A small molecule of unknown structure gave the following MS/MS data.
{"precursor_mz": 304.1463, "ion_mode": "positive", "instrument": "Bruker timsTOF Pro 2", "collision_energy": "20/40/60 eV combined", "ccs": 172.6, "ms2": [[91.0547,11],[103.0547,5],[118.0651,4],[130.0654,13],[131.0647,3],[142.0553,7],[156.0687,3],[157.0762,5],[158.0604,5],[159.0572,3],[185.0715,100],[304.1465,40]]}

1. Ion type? [M+H]+
2. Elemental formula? C16H18FN3O2
3. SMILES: Cc1ccccc1-n1cc(C(=O)N2CCOC(CF)C2)cn1
4. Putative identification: 2-(fluoromethyl)-4-[1-(2-methylphenyl)-1H-pyrazole-4-carbonyl]morpholine
